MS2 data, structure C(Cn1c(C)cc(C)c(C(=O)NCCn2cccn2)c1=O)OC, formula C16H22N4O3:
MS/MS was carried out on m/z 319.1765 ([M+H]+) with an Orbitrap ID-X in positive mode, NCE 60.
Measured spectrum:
strong (>30%): 59.049 150.055 168.066 175.087 176.071
medium (5-30%): 94.065 120.081 148.076 149.071 208.097 251.139
